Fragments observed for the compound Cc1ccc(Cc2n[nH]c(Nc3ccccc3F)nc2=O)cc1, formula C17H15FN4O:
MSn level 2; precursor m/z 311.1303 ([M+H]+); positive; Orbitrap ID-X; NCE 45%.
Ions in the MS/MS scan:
55.0176 : 223; 105.0696 : 1000 C8H9+; 122.0397 : 56; 132.0805 : 68; 135.0350 : 53; 136.0555 : 225; 137.0508 : 924; 159.0417 : 91; 160.0503 : 272; 163.0665 : 52; 180.0566 : 50; 191.0725 : 230 C9H8FN4+; 219.0678 : 160 C10H8FN4O+; 283.1358 : 69 C16H16FN4+; 311.1308 : 234 C17H16FN4O+
